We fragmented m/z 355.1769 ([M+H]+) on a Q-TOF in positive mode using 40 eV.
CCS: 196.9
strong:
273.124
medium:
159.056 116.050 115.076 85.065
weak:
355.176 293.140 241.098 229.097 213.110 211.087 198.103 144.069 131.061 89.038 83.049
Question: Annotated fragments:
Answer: 273.124 C15H17N2O3+; 115.076 C6H11O2+; 85.065 C5H9O+
Question: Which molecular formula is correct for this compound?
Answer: C19H22N4O3
Question: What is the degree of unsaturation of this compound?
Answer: 11
Question: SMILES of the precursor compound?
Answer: COC1(c2nc(-c3cccc(Cn4ccnc4C)c3)no2)CCOCC1
